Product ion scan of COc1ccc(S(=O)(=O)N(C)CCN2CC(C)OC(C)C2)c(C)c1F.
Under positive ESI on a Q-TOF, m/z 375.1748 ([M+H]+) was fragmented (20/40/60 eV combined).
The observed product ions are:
375.176:100[C17H28FN2O4S+] 142.123:36[C8H16NO+] 139.056:18[C8H8FO+] 128.107:15[C7H14NO+] 203.018:12[C8H8FO3S+] 260.076:8[C11H15FNO3S+] 155.051:7 84.082:7[C5H10N+]
